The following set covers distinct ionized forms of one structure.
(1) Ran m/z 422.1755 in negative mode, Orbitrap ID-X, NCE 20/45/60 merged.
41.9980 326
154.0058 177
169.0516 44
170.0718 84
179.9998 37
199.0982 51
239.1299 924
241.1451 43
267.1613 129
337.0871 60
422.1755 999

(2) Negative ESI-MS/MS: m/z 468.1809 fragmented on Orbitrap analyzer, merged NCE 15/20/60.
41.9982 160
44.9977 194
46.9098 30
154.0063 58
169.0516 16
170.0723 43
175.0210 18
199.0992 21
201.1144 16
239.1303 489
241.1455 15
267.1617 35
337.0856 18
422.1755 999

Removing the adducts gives 423.1828 from 422.1755 as [M-H]-, 423.1827 from 468.1809 as [M+HCOO]-.
FORMULA: C23H26ClN5O
FRAGMENTS: from the [M-H]- precursor, 267.1613 C16H19N4-; 239.1299 C14H15N4-; 170.0718 C10H8N3-; 154.0058 C7H5ClNO-; 41.9980 CNO-
CLASS: Organoheterocyclic compounds / Piperidines
SMILES: O=C(c1ccccc1Cl)N1CCC2(CC1)Nc1cccnc1N=C2NC1CCCC1
NAME: 1-(2-CHLOROBENZOYL)-N-CYCLOPENTYL-1'H-SPIRO[PIPERIDINE-4,2'-PYRIDO[2,3-B]PYRAZIN]-3'-AMINE
